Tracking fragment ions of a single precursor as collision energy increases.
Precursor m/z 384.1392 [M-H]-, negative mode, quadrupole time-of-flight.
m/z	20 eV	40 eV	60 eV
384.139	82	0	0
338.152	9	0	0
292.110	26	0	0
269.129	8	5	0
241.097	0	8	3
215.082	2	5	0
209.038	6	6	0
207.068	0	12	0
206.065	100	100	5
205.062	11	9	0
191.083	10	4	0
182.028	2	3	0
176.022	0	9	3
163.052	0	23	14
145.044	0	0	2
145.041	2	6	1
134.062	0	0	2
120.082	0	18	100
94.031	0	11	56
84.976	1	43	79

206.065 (C11H12NOS-) dominates at low energy and 120.082 (C8H10N-) at high energy.
- Major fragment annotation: 292.110 C17H14N3O2-; 206.065 C11H12NOS-; 205.062 C10H9N2O3-; 163.052 C8H7N2O2-; 120.082 C8H10N-; 94.031 C5H4NO-; 84.976 C3HOS-
- Suggest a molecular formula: C20H23N3O3S
- Report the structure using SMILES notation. CCOc1ncccc1C(=O)N1CSCC1C(=O)Nc1ccc(C)c(C)c1
